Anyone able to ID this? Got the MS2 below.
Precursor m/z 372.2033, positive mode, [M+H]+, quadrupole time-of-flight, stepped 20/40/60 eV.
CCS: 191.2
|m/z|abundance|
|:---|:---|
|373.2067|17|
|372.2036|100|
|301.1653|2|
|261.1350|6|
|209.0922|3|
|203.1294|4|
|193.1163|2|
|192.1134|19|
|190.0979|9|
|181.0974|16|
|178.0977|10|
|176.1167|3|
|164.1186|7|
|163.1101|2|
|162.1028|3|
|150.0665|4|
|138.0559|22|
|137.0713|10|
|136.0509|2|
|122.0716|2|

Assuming [M+H]+, what neutral mass results? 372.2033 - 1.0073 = 371.1960 Da.
There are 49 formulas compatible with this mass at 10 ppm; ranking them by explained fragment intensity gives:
C19H25N5O3 +0.8 ppm, 88%
C13H26N9O2P +3.5 ppm, 88%
C17H30N3O4P -3.7 ppm, 88%
Tie-break: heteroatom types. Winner C19H25N5O3 (+0.8 ppm, RDBE 10); runner-up C13H26N9O2P needs more element kinds.
Sub-formulas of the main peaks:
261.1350 C13H17N4O2+, loss of C6H9NO
192.1134 C10H14N3O+, loss of C9H12N2O2
190.0979 C10H12N3O+, loss of C9H14N2O2
181.0974 C9H13N2O2+, loss of C10H13N3O
178.0977 C9H12N3O+, loss of C10H14N2O2
164.1186 C9H14N3+, loss of C10H12N2O3
150.0665 C7H8N3O+, loss of C12H18N2O2
138.0559 C7H8NO2+, loss of C12H18N4O
137.0713 C7H9N2O+, loss of C12H17N3O2
Pieces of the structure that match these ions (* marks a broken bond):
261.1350 *C(=O)N1CCOC(c2ccnc(N3CCCC3)n2)C1
178.0977 *OC(*)c1ccnc(N2CCCC2)n1
164.1186 *C(*)c1ccnc(N2CCCC2)n1
138.0559 *C(=O)c1cc(C(C)C)on1
The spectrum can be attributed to 4-[5-(propan-2-yl)-1,2-oxazole-3-carbonyl]-2-[2-(pyrrolidin-1-yl)pyrimidin-4-yl]morpholine, C19H25N5O3, CC(C)c1cc(C(=O)N2CCOC(c3ccnc(N4CCCC4)n3)C2)no1.
